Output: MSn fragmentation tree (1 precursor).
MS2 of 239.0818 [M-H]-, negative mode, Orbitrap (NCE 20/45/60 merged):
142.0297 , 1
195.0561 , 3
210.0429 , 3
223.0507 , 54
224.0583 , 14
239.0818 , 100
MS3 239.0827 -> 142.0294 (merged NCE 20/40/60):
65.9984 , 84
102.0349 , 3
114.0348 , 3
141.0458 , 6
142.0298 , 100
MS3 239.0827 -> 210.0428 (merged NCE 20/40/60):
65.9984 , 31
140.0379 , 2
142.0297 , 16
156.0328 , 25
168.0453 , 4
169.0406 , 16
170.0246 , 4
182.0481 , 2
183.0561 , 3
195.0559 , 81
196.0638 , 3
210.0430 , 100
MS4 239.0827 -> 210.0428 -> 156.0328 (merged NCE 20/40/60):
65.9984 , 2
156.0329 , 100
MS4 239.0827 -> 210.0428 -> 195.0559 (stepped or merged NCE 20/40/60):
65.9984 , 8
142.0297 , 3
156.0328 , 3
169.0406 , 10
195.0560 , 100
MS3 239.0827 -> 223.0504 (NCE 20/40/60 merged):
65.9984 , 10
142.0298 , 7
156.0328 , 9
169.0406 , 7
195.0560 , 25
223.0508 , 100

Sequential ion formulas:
C14H11N2O2- -(C2H5)-> C12H6N2O2- -(C3H2O)-> C9H4N2O-
C14H11N2O2- -(CH4)-> C13H7N2O2-
Question: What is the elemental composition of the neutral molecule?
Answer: C14H12N2O2
Question: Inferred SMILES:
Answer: CC(C)c1nc2c([nH]1)C(=O)C(=O)c1ccccc1-2
